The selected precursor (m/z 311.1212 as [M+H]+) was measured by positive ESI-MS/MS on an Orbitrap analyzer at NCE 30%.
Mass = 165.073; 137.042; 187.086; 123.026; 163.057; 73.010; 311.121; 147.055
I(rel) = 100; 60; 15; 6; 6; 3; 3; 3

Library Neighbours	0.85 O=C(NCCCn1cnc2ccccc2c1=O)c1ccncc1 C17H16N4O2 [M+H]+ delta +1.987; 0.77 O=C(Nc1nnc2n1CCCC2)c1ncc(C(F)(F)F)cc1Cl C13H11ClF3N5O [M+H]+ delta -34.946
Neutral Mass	310.1140
Formula	C18H18N2OS
Precursor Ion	C18H19N2OS+
Smiles	Cc1ccc(SCCCn2cnc3ccccc3c2=O)cc1
